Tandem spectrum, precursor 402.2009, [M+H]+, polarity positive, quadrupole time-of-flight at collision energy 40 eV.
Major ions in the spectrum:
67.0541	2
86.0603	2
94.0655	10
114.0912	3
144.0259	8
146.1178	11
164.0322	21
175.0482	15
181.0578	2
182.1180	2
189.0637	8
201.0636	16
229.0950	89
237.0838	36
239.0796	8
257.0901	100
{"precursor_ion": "C19H27F3N3O3+", "fragments": "257.0901 C12H12F3N2O+; 239.0796 C12H10F3N2+; 237.0838 C12H11F2N2O+; 229.0950 C11H12F3N2+; 201.0636 C9H8F3N2+; 175.0482 C7H6F3N2+; 146.1178 C7H16NO2+; 94.0655 C6H8N+", "formula": "C19H26F3N3O3", "groups": "amide, methoxy, aniline nitrogen, pyridine, piperidine, morpholine, trifluoromethyl", "smiles": "COCCC1COCCN1C(=O)C1CCCN(c2ncccc2C(F)(F)F)C1"}
